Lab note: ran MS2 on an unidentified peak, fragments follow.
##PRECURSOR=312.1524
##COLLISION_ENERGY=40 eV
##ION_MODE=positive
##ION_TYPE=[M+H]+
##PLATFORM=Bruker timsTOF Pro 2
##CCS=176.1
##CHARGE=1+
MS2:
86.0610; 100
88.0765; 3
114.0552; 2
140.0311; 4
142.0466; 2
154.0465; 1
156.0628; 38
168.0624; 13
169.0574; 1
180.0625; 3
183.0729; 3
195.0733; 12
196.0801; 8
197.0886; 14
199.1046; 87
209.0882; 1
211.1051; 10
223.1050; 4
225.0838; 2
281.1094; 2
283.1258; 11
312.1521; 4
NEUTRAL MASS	311.1445
FRAGMENTS	283.1258 C14H17F2N2O2+, 211.1051 C11H13F2N2+, 199.1046 C10H13F2N2+, 197.0886 C10H11F2N2+, 195.0733 C10H9F2N2+, 168.0624 C9H8F2N+, 156.0628 C8H8F2N+, 86.0610 C4H8NO+
FORMULA	C15H19F2N3O2
RDBE	7
SMILES	O=C(C1CNCCO1)N1CCN(c2cc(F)ccc2F)CC1
